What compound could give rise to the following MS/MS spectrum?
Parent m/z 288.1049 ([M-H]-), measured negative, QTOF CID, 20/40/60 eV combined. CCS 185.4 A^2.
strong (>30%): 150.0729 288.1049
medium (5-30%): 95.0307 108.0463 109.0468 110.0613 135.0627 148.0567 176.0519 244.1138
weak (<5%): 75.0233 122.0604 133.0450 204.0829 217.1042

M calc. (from [M-H]-): 288.1049 + 1.0073 = 289.1122 Da
formula_candidates=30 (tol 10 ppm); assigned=C16H16FNO3; error=+2.6 ppm; rdbe=9
Observed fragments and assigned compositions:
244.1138 C15H15FNO-, loss of carbon dioxide (CO2)
176.0519 C10H7FNO-, loss of C6H8O2
150.0729 C9H9FN-, loss of C7H6O3
148.0567 C9H7FN-, loss of C7H8O3
135.0627 C9H8F-, loss of C7H7NO3
133.0450 C9H6F-, loss of C7H9NO3
110.0613 C6H8NO-, loss of C10H7FO2
109.0468 C7H6F-, loss of C9H9NO3
95.0307 C6H4F-, loss of C10H11NO3
Solution: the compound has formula C16H16FNO3 and SMILES O=C(O)C12CC(C(=O)NC3CC3c3cccc(F)c3)(C1)C2.
